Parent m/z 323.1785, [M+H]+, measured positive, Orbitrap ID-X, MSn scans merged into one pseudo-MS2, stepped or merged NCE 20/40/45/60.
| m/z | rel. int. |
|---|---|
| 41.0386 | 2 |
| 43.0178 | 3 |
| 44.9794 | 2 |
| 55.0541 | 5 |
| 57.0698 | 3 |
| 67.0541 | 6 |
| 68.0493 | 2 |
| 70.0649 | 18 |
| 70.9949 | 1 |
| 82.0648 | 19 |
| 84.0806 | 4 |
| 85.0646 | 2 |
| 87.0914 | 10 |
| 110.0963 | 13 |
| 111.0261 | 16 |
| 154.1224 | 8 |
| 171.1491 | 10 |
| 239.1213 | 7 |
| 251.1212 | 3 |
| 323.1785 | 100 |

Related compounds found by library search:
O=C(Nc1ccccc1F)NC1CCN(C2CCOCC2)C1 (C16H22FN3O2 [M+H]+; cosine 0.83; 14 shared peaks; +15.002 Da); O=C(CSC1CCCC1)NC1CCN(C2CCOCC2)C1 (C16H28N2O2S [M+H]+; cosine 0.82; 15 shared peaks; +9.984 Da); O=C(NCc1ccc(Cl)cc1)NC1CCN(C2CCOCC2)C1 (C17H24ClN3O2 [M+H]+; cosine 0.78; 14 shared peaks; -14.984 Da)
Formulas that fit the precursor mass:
C17H26N2O2S (-0.9 ppm), C15H28FO4P (+0.9 ppm), C15H20F2N6 (-1.6 ppm), C17H23F5 (-2.4 ppm); 13 CHNOPSFCl formulas within 5 ppm
Formula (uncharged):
C17H26N2O2S
Fragment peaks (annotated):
111.0261 C6H7S+; 82.0648 C5H8N+; 70.0649 C4H8N+
Give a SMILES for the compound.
Cc1ccsc1CCC(=O)NC1CCN(C2CCOCC2)C1
